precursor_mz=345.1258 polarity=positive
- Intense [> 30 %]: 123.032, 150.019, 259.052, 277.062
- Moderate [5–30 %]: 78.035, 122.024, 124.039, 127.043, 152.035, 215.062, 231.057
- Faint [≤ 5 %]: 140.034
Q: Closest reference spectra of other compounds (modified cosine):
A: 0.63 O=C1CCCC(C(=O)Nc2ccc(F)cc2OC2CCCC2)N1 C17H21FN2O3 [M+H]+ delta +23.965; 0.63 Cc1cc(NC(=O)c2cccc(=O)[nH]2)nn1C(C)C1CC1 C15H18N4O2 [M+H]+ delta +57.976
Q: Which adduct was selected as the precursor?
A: [M+H]+
Q: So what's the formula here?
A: C18H17FN2O4
Q: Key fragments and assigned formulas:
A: 277.062 C13H10FN2O4+; 259.052 C13H8FN2O3+; 231.057 C12H8FN2O2+; 152.035 C7H6NO3+; 150.019 C7H4NO3+; 124.039 C6H6NO2+; 123.032 C6H5NO2+; 122.024 C6H4NO2+
Q: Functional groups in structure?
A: carboxylic acid; amide; benzene ring; pyridine; aryl fluoride
Q: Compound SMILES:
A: O=C(O)c1cncc(C(=O)Nc2ccc(F)cc2OC2CCCC2)c1
Q: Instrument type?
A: Bruker timsTOF Pro 2
Q: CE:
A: 40 eV
